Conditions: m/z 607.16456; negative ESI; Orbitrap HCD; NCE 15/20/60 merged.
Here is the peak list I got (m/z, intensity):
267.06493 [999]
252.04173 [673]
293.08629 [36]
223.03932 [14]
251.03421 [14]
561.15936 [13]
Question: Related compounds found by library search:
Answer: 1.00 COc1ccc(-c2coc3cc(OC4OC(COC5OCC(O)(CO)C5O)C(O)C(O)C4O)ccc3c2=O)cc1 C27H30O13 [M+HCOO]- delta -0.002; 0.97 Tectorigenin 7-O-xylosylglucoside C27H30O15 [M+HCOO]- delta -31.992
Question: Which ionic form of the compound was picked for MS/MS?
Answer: [M+HCOO]-
Question: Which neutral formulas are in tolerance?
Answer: C14H32Cl2F3N10O4P (-2.0 ppm), C15H30F4N6O10S (-3.0 ppm), C27H30O13 (-4.1 ppm); 356 CHNOPSFCl formulas within 5 ppm
Question: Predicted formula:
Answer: C27H30O13
Question: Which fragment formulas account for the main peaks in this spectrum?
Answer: 293.08629 C11H17O9-, 267.06493 C16H11O4-, 252.04173 C15H8O4-
Question: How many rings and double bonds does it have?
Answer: 13
Question: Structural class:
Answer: Isoflavonoids / Isoflavonoid O-glycosides
Question: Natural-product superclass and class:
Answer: Shikimates and Phenylpropanoids; Isoflavonoids
Question: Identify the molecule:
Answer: Glycyroside
Question: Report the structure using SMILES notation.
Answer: COc1ccc(-c2coc3cc(OC4OC(CO)C(O)C(O)C4OC4OCC(O)(CO)C4O)ccc3c2=O)cc1
Question: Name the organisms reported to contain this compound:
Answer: Spatholobus suberectus, Glycyrrhiza uralensis
